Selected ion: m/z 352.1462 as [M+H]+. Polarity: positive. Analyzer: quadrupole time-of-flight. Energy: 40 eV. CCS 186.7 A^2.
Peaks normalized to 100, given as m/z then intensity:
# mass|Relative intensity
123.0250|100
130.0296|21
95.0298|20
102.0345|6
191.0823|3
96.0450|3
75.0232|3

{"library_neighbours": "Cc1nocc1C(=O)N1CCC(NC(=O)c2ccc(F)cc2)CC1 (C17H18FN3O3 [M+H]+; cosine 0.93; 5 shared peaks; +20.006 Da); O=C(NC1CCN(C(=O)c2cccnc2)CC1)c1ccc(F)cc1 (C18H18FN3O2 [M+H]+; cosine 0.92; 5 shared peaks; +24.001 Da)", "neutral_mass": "351.1383", "candidate_formulas": "C20H18FN3O2 (+1.8 ppm), C9H21ClF3N7O2 (-2.3 ppm), C25H18FN (-9.7 ppm); 69 CHNOPSFCl formulas within 10 ppm", "formula": "C20H18FN3O2", "fragments": "123.0250 C7H4FO+, 95.0298 C6H4F+", "smiles": "N#Cc1cccc(C(=O)N2CCC(NC(=O)c3ccc(F)cc3)CC2)c1"}
